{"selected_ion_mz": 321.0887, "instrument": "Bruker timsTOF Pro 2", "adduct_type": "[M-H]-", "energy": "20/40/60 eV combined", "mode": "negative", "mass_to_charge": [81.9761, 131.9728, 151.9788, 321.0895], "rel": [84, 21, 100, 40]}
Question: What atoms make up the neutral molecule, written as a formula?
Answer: C13H17F3N2O2S
Question: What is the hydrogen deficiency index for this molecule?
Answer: 5
Question: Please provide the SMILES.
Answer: CCC(NC(=O)CC1CCCO1)c1nc(C(F)(F)F)cs1
